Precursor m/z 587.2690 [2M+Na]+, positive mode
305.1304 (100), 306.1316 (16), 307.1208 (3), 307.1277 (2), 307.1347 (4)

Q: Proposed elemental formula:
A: C14H22N2O2S
Q: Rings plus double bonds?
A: 5
Q: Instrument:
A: Bruker timsTOF Pro 2
Q: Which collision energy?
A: 20 eV
Q: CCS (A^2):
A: 240.1
